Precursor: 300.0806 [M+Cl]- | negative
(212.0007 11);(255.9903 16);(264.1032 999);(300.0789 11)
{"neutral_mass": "265.1114", "candidate_formulas": "C14H16FNO3 (-0.8 ppm), C9H17ClFN5O (+2.4 ppm), C8H17FN5O2P (+3.1 ppm), C17H15NO2 (+3.5 ppm), C9H16F5NO2 (+4.1 ppm); 10 CHNOPSFCl formulas within 5 ppm", "formula": "C14H16FNO3", "precursor_ion": "C14H16ClFNO3-", "rdbe": "7", "groups": "carboxylic acid; amide; benzene ring; aryl fluoride", "smiles": "Cc1ccc(F)cc1C(=O)NC1CCC(C(=O)O)C1", "instrument": "Orbitrap ID-X", "collision_energy": "NCE 15"}
